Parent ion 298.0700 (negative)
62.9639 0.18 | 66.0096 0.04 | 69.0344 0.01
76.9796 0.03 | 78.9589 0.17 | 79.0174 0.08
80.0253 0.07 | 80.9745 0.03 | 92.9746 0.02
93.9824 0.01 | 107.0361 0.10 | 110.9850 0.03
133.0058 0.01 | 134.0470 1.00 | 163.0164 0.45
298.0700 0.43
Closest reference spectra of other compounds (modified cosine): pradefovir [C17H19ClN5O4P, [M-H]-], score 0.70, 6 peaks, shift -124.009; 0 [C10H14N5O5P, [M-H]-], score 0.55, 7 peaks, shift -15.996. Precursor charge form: [M-H]-. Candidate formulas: C8H14FN3O8 (+2.6 ppm), C10H14N5O4P (-3.6 ppm), C8H13F3N5O2P (+4.6 ppm), C17H11F2NO2 (+5.0 ppm); 26 CHNOPSFCl formulas within 5 ppm. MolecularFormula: C10H14N5O4P. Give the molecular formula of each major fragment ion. 163.0164 C5H8O4P-; 134.0470 C5H4N5-; 80.9745 H2O3P-; 78.9589 O3P-; 62.9639 O2P-. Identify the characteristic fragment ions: 78.9589 = metaphosphate. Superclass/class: Imidazopyrimidines / Purines and purine derivatives. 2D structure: Nc1ncc2ncn(CC3(OCP(=O)(O)O)CC3)c2n1. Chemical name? Besifovir. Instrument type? Orbitrap ID-X, MSn scans merged into one pseudo-MS2. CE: stepped or merged NCE 20/30/40/60.
